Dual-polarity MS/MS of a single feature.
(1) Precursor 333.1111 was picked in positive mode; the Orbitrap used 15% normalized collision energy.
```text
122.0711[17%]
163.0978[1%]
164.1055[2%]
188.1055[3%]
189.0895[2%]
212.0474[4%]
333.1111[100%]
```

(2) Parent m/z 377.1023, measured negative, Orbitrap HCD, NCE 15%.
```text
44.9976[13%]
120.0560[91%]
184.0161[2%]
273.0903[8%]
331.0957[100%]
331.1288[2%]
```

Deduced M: 332.1038 from 333.1111 as [M+H]+, 332.1041 from 377.1023 as [M+HCOO]-.
Q: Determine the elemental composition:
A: C16H17ClN4O2
Q: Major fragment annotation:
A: from the [M+H]+ precursor, 212.0474 C10H11ClNO2+, 188.1055 C10H12N4+, 122.0711 C6H8N3+
Q: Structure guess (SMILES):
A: Cc1cc2n(CCNC(=O)COc3ccc(Cl)cc3)ccn2n1
